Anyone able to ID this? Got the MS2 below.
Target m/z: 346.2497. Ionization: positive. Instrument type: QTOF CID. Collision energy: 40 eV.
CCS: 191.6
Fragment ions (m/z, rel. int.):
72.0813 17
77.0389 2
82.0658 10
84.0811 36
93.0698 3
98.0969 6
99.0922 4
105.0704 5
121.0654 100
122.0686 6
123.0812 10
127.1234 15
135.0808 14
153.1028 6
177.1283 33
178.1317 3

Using [M+H]+, the arithmetic 346.2497 - 1.0073 gives 345.2424 Da for M.
Formula: C20H31N3O2, +2.3 ppm, RDBE 7 (one of 14 candidates at 10 ppm).
Consistent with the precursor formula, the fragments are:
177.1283 C12H17O+, loss of C8H15N3O
135.0808 C9H11O+, loss of C11H21N3O
127.1234 C7H15N2+, loss of C13H17NO2
121.0654 C8H9O+, loss of C12H23N3O
84.0811 C5H10N+, loss of C15H22N2O2; tetrahydropyridinium (piperidine type)
82.0658 C5H8N+, loss of C15H24N2O2
72.0813 C4H10N+, loss of C16H22N2O2
Rough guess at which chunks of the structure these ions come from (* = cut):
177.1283 *Cc1ccc(C)cc1OCC(C)C
135.0808 *COc1cc(C)ccc1C*
127.1234 *N1CCN2CCC1CC2
84.0811 *C1CCN(*)CC1
Structure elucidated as CC(C)COc1cc(C)ccc1CNC(=O)N1CCN2CCC1CC2; its formula is C20H31N3O2.
